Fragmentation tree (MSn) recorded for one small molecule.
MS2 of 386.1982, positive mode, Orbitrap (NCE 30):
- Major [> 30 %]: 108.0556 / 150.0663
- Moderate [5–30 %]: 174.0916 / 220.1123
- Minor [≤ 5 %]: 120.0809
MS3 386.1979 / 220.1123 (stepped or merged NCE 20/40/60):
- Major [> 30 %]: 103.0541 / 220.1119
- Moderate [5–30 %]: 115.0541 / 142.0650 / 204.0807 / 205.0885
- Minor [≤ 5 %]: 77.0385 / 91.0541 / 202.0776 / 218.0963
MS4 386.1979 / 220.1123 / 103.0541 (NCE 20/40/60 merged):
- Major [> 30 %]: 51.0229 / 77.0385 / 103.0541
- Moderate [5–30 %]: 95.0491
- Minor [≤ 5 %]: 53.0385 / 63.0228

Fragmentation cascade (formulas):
C23H24N5O+, minus C7H10N4O gives C16H14N+, minus C8H7N gives C8H7+
{"adduct": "[M+H]+", "formula": "C23H23N5O", "smiles": "C(=O)(CCNc1ncccn1)NCC(c1ccccc1)c1c[nH]c2ccccc12"}
